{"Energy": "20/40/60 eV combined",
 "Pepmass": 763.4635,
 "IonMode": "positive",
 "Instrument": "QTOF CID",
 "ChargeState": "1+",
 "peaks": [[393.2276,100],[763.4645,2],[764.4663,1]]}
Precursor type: [2M+Na]+
Mass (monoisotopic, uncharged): 370.2369
Neutral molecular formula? C21H30N4O2
